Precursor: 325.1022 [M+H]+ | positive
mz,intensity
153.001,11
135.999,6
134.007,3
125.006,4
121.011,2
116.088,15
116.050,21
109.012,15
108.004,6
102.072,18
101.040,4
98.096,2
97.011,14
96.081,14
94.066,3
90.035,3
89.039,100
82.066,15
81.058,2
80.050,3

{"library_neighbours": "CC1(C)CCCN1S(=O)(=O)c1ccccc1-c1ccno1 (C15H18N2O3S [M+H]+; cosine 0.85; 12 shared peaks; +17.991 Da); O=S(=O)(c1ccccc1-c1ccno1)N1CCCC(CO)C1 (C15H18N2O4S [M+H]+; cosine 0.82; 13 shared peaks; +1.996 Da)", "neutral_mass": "324.0944", "formula": "C15H17FN2O3S", "smiles": "CC1(F)CCCN(S(=O)(=O)c2ccccc2-c2ccno2)C1", "instrument": "Bruker timsTOF Pro 2", "collision_energy": "60 eV", "ccs": "161.2"}
